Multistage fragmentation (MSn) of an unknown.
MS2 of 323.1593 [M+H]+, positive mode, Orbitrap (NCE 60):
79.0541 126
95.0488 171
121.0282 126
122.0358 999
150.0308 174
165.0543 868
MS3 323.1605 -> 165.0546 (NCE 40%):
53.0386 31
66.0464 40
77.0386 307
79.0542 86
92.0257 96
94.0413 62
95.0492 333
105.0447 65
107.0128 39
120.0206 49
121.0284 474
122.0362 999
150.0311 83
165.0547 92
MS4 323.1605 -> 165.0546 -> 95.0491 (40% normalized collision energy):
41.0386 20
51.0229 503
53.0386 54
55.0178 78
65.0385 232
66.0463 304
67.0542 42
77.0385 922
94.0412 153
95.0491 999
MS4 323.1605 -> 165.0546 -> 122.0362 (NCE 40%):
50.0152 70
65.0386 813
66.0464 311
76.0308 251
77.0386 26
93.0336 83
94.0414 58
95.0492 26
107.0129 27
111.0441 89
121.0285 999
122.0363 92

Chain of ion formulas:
C16H23N2O5+ -(C7H14N2O2)-> C9H9O3+ -(C3H2O2)-> C6H7O+
C16H23N2O5+ -(C7H14N2O2)-> C9H9O3+ -(C2H3O)-> C7H6O2+
FORMULA	C16H22N2O5
SMILES	COc1cccc(C(=O)N2CCN(C(C)C(=O)O)CC2)c1OC
